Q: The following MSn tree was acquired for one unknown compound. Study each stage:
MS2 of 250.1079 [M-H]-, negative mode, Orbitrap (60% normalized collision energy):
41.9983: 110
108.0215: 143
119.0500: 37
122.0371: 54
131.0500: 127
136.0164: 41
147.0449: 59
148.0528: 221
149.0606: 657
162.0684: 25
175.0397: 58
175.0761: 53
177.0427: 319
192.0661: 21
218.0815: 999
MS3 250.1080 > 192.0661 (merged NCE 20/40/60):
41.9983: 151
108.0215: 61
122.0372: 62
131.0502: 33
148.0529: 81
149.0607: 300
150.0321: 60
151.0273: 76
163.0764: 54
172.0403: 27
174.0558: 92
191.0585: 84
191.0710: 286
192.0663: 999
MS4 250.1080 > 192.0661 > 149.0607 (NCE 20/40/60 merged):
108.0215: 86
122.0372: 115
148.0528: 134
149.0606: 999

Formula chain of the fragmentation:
C13H16NO4- -(C3H6O)-> C10H10NO3- -(CHNO)-> C9H9O2-
formula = C13H17NO4
class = Benzoic acids and derivatives
smiles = C=CCc1cc(OC)c(O)c(C(=O)NCCO)c1
name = Alibendol
